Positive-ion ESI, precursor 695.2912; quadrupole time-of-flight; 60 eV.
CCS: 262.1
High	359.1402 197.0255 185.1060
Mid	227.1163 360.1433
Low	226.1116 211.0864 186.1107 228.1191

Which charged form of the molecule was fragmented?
[2M+Na]+
Determine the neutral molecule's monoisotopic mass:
336.1508
Formula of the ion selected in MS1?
C34H48N4NaO6S2+
Main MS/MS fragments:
359.1402 C17H24N2NaO3S+, 227.1163 C12H16N2NaO+, 197.0255 C9H9O3S+
Identify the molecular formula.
C17H24N2O3S
Calc. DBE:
7
Predicted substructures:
amide; sulfone; aniline nitrogen; benzene ring
Which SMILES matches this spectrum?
CN1CCCN(C(=O)CS(=O)(=O)C2CCCC2)c2ccccc21
